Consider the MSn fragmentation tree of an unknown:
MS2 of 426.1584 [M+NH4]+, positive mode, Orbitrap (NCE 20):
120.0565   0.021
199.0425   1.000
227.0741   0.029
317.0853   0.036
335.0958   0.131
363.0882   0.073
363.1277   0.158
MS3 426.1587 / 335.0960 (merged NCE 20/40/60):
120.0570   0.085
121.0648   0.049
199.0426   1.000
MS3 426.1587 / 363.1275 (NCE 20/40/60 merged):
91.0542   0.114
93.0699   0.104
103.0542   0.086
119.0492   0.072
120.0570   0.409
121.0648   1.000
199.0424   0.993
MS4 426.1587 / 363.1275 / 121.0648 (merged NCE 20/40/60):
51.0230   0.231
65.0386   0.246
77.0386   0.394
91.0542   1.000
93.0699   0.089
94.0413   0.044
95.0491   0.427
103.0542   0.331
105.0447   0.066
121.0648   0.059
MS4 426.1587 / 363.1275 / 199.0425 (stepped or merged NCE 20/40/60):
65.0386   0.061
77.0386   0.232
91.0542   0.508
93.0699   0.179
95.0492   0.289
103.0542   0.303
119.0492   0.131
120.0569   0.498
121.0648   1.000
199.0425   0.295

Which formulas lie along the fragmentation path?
C20H28NO7S+, minus C3H9NO2 gives C17H19O5S+
C20H28NO7S+, minus CH5NO2 gives C19H23O5S+, minus C11H14O4S gives C8H9O+
C20H28NO7S+, minus CH5NO2 gives C19H23O5S+, minus C10H12O2 gives C9H11O3S+
Formula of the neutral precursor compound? C20H24O7S
Can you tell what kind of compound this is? Phenylpropanoids and polyketides / Phenylpropanoic acids
Structure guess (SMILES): CCOC(Cc1ccc(OCCc2ccc(OS(C)(=O)=O)cc2)cc1)C(=O)O
Library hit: Tesaglitazar
